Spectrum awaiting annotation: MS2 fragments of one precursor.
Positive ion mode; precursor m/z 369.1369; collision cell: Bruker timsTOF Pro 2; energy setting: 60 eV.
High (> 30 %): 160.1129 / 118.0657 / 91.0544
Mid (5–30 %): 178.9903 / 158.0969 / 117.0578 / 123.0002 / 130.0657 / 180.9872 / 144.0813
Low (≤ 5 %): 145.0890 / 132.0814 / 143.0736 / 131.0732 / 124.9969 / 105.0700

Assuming [M+H]+, subtracting the adduct gives 369.1369 - 1.0073 = 368.1296 Da for the neutral.
Accurate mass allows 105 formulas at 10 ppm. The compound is C21H21ClN2O2 (+1.3 ppm, 12 rings plus double bonds).
What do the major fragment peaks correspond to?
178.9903 C9H4ClO2+, loss of C12H18N2
160.1129 C11H14N+, loss of C10H8ClNO2
158.0969 C11H12N+, loss of C10H10ClNO2
118.0657 C8H8N+, loss of C13H14ClNO2
91.0544 C7H7+, loss of C14H15ClN2O2; benzyl/tropylium
Fragment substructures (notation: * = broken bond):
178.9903 *C(=O)c1cc2cc(Cl)ccc2o1
160.1129 *Cc1ccccc1N1CCCC1
158.0969 *Cc1ccccc1N1CCCC1
118.0657 *c1ccccc1CN(*)C
In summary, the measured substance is CN(Cc1ccccc1N1CCCC1)C(=O)c1cc2cc(Cl)ccc2o1, of composition C21H21ClN2O2.
